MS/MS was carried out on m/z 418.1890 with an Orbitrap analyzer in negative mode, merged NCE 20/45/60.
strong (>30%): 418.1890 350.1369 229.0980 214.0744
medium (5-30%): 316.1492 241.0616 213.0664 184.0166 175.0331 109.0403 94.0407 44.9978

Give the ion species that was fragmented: [M-H]-
Q: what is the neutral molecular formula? C23H25N5O3
Which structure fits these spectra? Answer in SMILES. COc1cc(OC)cc(-c2cccc(NC(=O)C3CCN(c4cnccn4)CC3)n2)c1
